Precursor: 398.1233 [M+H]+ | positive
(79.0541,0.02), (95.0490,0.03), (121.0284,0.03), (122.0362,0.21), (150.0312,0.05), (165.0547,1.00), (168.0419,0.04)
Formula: C21H19NO7
Smiles: c1cc(OC)c(OC)c(C(=O)OCc2cc(-c3ccc4c(c3)OCCO4)on2)c1
Instrument: Orbitrap ID-X
Collision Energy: NCE 15/20/60 merged
